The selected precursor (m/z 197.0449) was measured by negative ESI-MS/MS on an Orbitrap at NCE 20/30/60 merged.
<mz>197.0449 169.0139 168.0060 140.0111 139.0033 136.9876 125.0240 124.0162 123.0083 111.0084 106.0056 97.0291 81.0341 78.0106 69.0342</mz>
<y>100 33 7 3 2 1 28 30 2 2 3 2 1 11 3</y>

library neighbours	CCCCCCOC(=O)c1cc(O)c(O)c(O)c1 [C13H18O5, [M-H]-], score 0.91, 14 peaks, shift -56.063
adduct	[M-H]-
candidate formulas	C7H12F2O2S (-2.2 ppm), C9H10O5 (-3.3 ppm), C5H6F4N4 (-3.4 ppm), C10H11FOS (+3.6 ppm)
formula	C9H10O5
fragments	169.0139 C7H5O5-, 168.0060 C7H4O5-, 125.0240 C6H5O3-, 124.0162 C6H4O3-, 78.0106 C5H2O-
class	Benzene and substituted derivatives / Benzoic acids and derivatives
groups	ester, phenol, benzene ring
name	Ethyl gallate
smiles	CCOC(=O)c1cc(O)c(O)c(O)c1
reported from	Terminalia chebula, Haematoxylum campechianum and others
